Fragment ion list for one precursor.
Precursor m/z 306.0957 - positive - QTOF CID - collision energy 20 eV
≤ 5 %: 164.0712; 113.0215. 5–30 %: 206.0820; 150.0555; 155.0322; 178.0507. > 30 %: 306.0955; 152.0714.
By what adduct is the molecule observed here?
[M+H]+
Anyone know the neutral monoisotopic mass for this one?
305.0875
Propose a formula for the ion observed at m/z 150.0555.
C8H8NO2+
Identify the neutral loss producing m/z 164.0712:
C4H5F3O2
Predicted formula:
C13H14F3NO4
Enter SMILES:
O=C(CCOCC(F)(F)F)Nc1ccc2c(c1)OCCO2
Known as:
N-(2,3-dihydro-1,4-benzodioxin-6-yl)-3-(2,2,2-trifluoroethoxy)propanamide
